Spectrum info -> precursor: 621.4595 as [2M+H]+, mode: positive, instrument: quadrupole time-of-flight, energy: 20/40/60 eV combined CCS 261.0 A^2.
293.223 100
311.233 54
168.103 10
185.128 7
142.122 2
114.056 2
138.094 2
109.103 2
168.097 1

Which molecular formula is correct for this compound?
C17H30N2O3
Main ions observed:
311.233 C17H31N2O3+; 293.223 C17H29N2O2+; 185.128 C9H17N2O2+; 168.103 C9H14NO2+
Predicted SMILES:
CCC1(O)CCC(NC(=O)N2CCC3(CCCOC3)C2)CC1
Name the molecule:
N-(4-ethyl-4-hydroxycyclohexyl)-7-oxa-2-azaspiro[4.5]decane-2-carboxamide
